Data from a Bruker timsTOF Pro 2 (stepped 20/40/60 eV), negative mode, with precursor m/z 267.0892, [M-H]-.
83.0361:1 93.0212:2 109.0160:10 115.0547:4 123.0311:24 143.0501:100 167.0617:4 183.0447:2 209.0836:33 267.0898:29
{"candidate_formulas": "C14H12N4O2 (+1.7 ppm), C6H17ClN8S (-7.7 ppm), C8H17ClN4O4 (+9.9 ppm); 22 CHNOPSFCl formulas within 10 ppm", "formula": "C14H12N4O2", "smiles": "O=C(COc1cccc2ccccc12)Nc1nnc[nH]1"}
